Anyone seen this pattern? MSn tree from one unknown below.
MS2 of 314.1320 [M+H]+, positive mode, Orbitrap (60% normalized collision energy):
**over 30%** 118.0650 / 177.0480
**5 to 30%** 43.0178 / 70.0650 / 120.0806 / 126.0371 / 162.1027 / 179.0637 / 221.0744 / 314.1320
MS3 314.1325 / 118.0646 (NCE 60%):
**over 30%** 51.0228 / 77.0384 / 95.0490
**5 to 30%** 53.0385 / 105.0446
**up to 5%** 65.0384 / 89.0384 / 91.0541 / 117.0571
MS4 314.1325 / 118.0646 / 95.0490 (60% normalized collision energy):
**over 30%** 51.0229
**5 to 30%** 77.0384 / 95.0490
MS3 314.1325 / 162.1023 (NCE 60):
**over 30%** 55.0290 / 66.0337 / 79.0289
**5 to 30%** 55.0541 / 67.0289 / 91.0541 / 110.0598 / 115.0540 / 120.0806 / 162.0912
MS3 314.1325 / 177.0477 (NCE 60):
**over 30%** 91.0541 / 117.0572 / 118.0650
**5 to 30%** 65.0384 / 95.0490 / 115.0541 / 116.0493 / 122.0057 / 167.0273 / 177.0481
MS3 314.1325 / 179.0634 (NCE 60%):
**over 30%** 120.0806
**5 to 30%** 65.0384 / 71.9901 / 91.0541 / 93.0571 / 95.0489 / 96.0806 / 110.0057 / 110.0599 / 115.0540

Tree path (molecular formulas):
C17H20N3OS+, minus C8H11NO gives C9H9N2S+
C17H20N3OS+, minus C8H9NO gives C9H11N2S+
Q: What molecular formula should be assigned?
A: C17H19N3OS
Q: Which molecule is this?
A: 1-[6-methyl-1-phenyl-4-(1-pyrrolidinyl)-2-thioxo-1,2-dihydro-5-pyrimidinyl]ethanone
Q: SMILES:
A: c1cccc(-n2c(C)c(C(C)=O)c(N3CCCC3)nc2=S)c1
